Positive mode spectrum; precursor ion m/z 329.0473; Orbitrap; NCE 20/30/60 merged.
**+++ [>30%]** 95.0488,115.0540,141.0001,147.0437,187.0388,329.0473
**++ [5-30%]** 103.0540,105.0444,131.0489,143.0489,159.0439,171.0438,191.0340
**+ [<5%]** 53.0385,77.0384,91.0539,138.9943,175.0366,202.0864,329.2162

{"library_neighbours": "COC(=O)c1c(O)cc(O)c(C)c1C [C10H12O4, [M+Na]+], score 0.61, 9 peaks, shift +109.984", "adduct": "[M+H]+", "formula": "C17H12O5S", "class": "Phenylpropanoids and polyketides / Coumarins and derivatives", "groups": "sulfone; ketone; benzene ring", "smiles": "O=C(CS(=O)(=O)c1ccccc1)c1cc2ccccc2oc1=O"}
